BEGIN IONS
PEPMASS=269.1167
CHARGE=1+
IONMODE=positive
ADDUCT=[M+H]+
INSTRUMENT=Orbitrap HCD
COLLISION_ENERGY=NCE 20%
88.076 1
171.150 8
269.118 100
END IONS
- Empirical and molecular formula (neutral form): C9H20N2O5S
- Looking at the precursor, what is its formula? C9H21N2O5S+
- So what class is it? Organoheterocyclic compounds > Diazinanes > Piperazines
- Proposed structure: O=S(=O)(O)CC(O)CN1CCN(CCO)CC1
- Which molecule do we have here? HEPPSO
